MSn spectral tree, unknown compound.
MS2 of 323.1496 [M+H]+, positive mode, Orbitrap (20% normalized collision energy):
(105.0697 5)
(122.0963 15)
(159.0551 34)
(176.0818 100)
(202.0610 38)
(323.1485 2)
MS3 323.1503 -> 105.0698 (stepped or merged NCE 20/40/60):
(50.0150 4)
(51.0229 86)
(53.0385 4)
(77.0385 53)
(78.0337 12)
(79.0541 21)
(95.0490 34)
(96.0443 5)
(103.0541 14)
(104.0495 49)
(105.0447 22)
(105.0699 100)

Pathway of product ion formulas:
C18H19N4O2+ -(C10H10N4O2)-> C8H9+
Which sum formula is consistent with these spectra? C18H18N4O2. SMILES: c1(-c2nccnc2CNC(=O)NCCc2ccccc2)ccoc1. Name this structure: 3-{[3-(furan-3-yl)pyrazin-2-yl]methyl}-1-(2-phenylethyl)urea.
